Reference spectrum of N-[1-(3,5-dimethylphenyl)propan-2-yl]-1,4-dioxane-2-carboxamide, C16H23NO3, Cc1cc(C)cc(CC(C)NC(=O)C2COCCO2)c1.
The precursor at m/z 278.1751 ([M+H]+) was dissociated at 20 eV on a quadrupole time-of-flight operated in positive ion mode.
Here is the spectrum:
strong (>30%): 147.1173 [C11H15+] 119.0858 [C9H11+]
medium (5-30%): 278.1755 [C16H24NO3+] 132.0659 [C5H10NO3+]
weak (<5%): 87.0440 [C4H7O2+] 164.1433 [C11H18N+]
CCS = 163.6
